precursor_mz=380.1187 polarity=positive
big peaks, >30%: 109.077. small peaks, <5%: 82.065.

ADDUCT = [M+H]+
FORMULA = C19H17N5O2S
FRAGMENTS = 109.077 C6H9N2+
SMILES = C(=O)(OCCc1cnn(C)c1)c1csc(-c2cnn(-c3ccccc3)c2)n1
INSTRUMENT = Bruker timsTOF Pro 2
COLLISION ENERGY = 20/40/60 eV combined
CCS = 186.8
